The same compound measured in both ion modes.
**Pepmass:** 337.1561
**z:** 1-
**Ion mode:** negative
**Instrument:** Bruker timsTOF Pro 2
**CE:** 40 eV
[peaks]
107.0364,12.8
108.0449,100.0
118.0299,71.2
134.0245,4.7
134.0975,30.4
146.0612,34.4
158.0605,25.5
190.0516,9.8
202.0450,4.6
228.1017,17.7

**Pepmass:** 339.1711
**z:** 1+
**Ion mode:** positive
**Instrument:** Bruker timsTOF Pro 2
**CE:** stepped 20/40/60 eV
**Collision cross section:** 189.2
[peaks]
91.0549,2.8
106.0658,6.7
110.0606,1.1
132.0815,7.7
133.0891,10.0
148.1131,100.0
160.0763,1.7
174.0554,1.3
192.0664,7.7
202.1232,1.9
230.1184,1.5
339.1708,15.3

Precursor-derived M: 338.1634 from 337.1561 as [M-H]-; 338.1638 from 339.1711 as [M+H]+.
1. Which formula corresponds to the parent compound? C20H22N2O3
2. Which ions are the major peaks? from the [M-H]- precursor, 158.0605 C10H8NO-, 146.0612 C9H8NO-, 134.0975 C9H12N-, 118.0299 C7H4NO-, 108.0449 C6H6NO-
3. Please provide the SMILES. CC(C)c1cccc(N2CC(C(=O)Nc3ccccc3O)CC2=O)c1
4. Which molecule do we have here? N-(2-hydroxyphenyl)-5-oxo-1-[3-(propan-2-yl)phenyl]pyrrolidine-3-carboxamide
